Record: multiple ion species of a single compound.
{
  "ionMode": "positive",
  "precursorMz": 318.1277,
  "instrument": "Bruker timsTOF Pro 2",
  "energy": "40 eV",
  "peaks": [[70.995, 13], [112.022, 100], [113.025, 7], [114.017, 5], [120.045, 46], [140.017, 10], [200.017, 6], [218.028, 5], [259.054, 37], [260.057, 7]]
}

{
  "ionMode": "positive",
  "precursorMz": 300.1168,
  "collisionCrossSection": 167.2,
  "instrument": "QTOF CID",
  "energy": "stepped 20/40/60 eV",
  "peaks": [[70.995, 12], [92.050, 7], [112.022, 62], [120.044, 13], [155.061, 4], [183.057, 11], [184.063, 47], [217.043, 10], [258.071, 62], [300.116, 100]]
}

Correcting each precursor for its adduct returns 317.1204 from 318.1277 as [M+H]+; 317.1201 from 300.1168 as [M+H-H2O]+.
formula	C16H19N3O2S
fragments	from the [M+H-H2O]+ precursor, 258.071 C13H12N3OS+; 184.063 C11H8N2O+; 183.057 C11H7N2O+; 120.044 C7H6NO+; 112.022 C5H6NS+
smiles	CCCNC(=O)c1ccccc1NC(=O)Cc1csc(C)n1
